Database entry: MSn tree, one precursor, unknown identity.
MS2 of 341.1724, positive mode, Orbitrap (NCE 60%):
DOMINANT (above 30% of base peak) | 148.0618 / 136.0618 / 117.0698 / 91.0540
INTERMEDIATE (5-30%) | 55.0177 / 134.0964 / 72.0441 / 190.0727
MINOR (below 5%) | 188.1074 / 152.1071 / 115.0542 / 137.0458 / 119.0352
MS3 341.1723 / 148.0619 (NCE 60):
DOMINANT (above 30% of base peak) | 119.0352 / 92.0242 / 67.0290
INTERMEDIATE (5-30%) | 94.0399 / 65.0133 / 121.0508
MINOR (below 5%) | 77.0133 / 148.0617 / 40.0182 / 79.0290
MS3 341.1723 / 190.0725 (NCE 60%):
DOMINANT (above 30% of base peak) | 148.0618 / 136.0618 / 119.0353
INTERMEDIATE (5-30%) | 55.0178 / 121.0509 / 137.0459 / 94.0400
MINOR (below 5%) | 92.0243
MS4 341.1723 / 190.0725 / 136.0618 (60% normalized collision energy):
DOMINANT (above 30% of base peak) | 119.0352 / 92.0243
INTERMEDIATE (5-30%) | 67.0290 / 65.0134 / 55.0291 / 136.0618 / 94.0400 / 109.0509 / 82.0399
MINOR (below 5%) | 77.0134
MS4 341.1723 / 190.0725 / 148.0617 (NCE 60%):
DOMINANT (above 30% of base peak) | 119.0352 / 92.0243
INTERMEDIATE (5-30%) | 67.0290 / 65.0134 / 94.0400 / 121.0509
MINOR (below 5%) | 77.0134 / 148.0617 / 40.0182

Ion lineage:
C17H21N6O2+, minus C11H15NO2 gives C6H6N5+
C17H21N6O2+, minus C9H13NO gives C8H8N5O+, minus C3H2O gives C5H6N5+
C17H21N6O2+, minus C9H13NO gives C8H8N5O+, minus C2H2O gives C6H6N5+
{"adduct": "[M+H]+", "formula": "C17H20N6O2", "smiles": "O=C(CCNc1ncnc2nc[nH]c12)NC(CO)Cc1ccccc1", "name": "N-(1-hydroxy-3-phenylpropan-2-yl)-3-(9H-purin-6-ylamino)propanamide"}
